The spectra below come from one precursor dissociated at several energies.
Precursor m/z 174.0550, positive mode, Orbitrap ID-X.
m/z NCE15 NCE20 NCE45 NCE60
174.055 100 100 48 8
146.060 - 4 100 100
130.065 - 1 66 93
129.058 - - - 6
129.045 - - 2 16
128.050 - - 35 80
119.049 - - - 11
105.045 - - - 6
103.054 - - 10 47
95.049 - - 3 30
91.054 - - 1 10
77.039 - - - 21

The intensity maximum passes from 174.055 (C10H8NO2+) at low energy to 146.060 (C9H8NO+) at high energy.
1. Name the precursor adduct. [M+H]+
2. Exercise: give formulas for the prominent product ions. 146.060 C9H8NO+, 130.065 C9H8N+, 128.050 C9H6N+, 77.039 C6H5+
3. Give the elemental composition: C10H7NO2
4. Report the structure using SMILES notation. O=C(O)c1cnc2ccccc2c1
5. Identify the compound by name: Quinoline-3-carboxylic acid
6. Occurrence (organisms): Portulaca oleracea
